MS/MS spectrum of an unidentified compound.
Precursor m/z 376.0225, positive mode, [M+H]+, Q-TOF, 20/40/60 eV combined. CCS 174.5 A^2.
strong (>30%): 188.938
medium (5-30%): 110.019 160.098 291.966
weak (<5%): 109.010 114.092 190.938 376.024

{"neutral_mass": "375.0140", "precursor_ion": "C14H19BrNO4S+", "fragments": "188.938 C6H6BrS+, 160.098 C7H14NO3+, 110.019 C6H6S+", "formula": "C14H18BrNO4S", "rdbe": "6", "groups": "carboxylic acid; amide; thiophene; aryl bromide", "smiles": "CC(C(=O)N(CC(=O)O)C1CCOCC1)c1ccc(Br)s1"}
